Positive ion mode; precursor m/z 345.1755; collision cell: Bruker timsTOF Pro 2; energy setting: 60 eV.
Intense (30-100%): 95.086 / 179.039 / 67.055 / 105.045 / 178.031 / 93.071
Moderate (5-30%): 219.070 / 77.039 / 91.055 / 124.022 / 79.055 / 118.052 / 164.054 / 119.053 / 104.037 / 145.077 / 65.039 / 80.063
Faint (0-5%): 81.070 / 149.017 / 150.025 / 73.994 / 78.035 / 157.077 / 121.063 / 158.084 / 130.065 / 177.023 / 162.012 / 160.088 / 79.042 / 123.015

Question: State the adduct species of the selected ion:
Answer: [M+H]+
Question: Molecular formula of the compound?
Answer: C18H24N4OS
Question: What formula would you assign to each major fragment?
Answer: 219.070 C10H11N4S+, 179.039 C7H7N4S+, 95.086 C7H11+, 93.071 C7H9+, 91.055 C7H7+, 79.055 C6H7+, 77.039 C6H5+, 67.055 C5H7+
Question: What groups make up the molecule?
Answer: methoxy; thioether; pyridine
Question: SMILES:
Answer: n1nc(SCC2(COC)CCCC2)n(CC=C)c1-c1cccnc1
Question: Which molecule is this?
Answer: 3-[5-({[1-(methoxymethyl)cyclopentyl]methyl}sulfanyl)-4-(prop-2-en-1-yl)-4H-1,2,4-triazol-3-yl]pyridine
